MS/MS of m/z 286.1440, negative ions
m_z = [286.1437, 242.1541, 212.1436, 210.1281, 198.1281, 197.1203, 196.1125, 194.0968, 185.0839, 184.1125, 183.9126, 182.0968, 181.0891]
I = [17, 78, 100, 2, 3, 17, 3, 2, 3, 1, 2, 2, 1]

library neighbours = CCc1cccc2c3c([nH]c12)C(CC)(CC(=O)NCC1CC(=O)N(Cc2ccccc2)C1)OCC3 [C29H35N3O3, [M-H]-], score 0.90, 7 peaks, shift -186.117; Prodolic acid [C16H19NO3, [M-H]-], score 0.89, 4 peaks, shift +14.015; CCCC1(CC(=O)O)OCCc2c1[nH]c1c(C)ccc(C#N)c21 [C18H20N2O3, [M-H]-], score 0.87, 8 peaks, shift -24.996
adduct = [M-H]-
formula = C17H21NO3
fragments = 242.1541 C16H20NO-; 212.1436 C15H18N-; 197.1203 C14H15N-
smiles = CCc1cccc2c3c([nH]c12)C(CC)(CC(=O)O)OCC3
name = etodolac
instrument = Orbitrap ID-X, MSn scans merged into one pseudo-MS2
collision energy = NCE 20/30/40/60 merged
